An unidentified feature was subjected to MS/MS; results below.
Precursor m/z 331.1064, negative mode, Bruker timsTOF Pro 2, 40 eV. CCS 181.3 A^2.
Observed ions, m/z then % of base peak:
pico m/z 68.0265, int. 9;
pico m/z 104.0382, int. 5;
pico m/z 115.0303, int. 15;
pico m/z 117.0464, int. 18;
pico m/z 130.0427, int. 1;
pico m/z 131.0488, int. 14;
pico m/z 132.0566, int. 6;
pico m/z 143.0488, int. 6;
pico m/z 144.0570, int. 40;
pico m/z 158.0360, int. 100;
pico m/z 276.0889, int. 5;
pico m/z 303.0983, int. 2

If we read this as [M-H]-, the neutral should be 331.1064 + 1.0073 = 332.1137 Da.
Of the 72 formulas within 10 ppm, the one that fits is C16H12N8O (+0.8 ppm, RDBE 15).
Key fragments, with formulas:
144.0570 C8H6N3-, loss of C8H5N5O
68.0265 C2H2N3-, loss of C14H9N5O
Answer: C16H12N8O, c1ncn(-c2ccc(C(=O)Nc3cccc(-n4cnnn4)c3)cc2)n1
